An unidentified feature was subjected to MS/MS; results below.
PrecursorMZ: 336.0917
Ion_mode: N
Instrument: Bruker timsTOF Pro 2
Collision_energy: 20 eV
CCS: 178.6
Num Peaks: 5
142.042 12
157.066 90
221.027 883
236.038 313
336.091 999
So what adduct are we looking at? [M-H]-. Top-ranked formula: C16H19NO5S. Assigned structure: COc1ccc(S(=O)(=O)NC(C(=O)O)C(C)C)c2ccccc12.
